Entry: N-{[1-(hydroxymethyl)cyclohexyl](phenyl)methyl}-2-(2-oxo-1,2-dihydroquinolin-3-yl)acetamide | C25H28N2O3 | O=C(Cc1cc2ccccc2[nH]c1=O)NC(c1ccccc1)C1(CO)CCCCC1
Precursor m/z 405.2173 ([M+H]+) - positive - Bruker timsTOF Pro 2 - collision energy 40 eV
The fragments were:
79.0545 | 0.026
81.0698 | 0.064
83.0855 | 0.021
91.0543 | 0.133
103.0543 | 0.035
106.0656 | 0.051
115.0548 | 0.021
117.0702 | 0.432
121.0650 | 0.061
129.0703 | 0.143
143.0861 | 0.188
158.0608 | 1.000
185.0711 | 0.085
185.1332 | 0.079
186.0557 | 0.798
CCS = 203.7
